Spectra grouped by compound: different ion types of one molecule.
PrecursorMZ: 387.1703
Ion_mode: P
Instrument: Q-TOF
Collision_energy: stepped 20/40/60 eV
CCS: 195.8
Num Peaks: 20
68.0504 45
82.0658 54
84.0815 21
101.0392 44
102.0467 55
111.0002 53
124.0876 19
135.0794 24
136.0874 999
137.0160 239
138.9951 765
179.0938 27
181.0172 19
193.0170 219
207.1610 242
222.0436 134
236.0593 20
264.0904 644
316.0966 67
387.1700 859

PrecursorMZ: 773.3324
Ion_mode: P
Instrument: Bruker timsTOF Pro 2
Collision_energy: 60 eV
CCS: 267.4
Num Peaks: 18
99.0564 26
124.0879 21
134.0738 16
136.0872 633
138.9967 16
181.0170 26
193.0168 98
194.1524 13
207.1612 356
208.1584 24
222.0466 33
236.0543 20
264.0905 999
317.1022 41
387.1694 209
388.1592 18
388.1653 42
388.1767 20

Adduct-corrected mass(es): 386.1630 from 387.1703 as [M+H]+; 386.1626 from 773.3324 as [2M+H]+.
Which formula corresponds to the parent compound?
C19H23ClN6O
What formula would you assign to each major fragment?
from the [M+H]+ precursor, 264.0904 C13H15ClN3O+; 222.0436 C10H9ClN3O+; 207.1610 C11H19N4+; 193.0170 C9H6ClN2O+; 136.0874 C7H10N3+
Best-matching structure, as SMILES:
CCCN(Cc1nnc(-c2ccccc2Cl)o1)Cc1nnc(C2CC2)n1C
